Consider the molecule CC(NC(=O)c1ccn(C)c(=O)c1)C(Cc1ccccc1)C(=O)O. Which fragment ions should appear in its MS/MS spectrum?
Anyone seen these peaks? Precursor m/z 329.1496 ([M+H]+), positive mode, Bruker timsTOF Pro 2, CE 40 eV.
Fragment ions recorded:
```
136.040[100] = C7H6NO2+
131.086[55] = C10H11+
179.082[43] = C9H11N2O2+
151.087[35] = C8H11N2O+
109.053[30] = C6H7NO+
91.055[26] = C7H7+
153.067[25] = C7H9N2O2+
108.045[24] = C6H6NO+
```
